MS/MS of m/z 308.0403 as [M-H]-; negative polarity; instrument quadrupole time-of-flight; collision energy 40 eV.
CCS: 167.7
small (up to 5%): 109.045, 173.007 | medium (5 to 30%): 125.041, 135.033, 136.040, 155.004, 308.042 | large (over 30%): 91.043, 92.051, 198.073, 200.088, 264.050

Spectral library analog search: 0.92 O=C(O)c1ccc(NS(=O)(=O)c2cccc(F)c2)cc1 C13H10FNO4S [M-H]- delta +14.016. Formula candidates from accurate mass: C14H12FNO4S (+1.5 ppm), C16H14Cl2FN (-3.7 ppm), C9H8ClN9O2 (-4.4 ppm), C9H12F5NO3S (+5.7 ppm); 61 CHNOPSFCl formulas within 10 ppm. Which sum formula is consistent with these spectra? C14H12FNO4S. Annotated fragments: 264.050 C13H11FNO2S-; 92.051 C6H6N-; 91.043 C6H5N-. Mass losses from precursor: CO2 (carbon dioxide) to 264.050. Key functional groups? carboxylic acid; aniline nitrogen; sulfonamide; benzene ring; aryl fluoride. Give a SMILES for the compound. Cc1ccc(S(=O)(=O)Nc2ccc(C(=O)O)cc2)cc1F.
